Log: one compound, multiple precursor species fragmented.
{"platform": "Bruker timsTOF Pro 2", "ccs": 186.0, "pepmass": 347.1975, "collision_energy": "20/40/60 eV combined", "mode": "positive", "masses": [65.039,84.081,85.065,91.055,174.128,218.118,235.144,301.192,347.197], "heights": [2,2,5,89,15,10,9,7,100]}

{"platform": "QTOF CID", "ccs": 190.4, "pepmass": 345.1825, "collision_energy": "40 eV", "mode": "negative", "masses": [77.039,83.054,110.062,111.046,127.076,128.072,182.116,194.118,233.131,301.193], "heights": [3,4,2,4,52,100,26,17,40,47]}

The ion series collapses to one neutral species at 346.1902 from 347.1975 as [M+H]+, 346.1898 from 345.1825 as [M-H]-.
What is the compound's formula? C19H26N2O4
Give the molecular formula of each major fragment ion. from the [M-H]- precursor, 301.193 C18H25N2O2-, 233.131 C13H17N2O2-, 194.118 C11H16NO2-, 128.072 C6H10NO2-, 127.076 C7H11O2-
Best-matching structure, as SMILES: O=C(NC1(C(=O)O)CCCN(Cc2ccccc2)C1)C1CCCCO1
